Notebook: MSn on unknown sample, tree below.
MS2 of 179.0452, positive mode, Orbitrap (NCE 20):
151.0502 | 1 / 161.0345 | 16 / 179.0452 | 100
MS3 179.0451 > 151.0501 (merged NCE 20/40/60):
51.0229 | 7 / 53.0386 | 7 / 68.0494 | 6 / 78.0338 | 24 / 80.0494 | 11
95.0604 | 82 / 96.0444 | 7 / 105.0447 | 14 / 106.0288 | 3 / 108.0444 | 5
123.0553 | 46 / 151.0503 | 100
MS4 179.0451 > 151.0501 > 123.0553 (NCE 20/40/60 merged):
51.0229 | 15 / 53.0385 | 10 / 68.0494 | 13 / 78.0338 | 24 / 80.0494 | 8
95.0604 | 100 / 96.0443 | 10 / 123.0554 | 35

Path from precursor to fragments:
C8H7N2O3+ -(CO)-> C7H7N2O2+ -(CO)-> C6H7N2O+
Adduct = [M+H]+
Formula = C8H6N2O3
Smiles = O=C(O)c1cccc2[nH]c(=O)[nH]c12
